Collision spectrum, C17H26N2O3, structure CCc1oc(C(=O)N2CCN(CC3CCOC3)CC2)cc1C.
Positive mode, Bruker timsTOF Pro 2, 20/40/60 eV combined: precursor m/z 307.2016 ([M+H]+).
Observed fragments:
strong (>30%): 137.0606 [C8H9O2+] 307.2023 [C17H27N2O3+]
medium (5-30%): 81.0705 [C6H9+] 180.1027 [C10H14NO2+] 264.1604 [C15H22NO3+]
weak (<5%): 79.0548 [C6H7+] 122.0371 [C7H6O2+] 197.1299 [C10H17N2O2+] 206.1186 [C12H16NO2+]
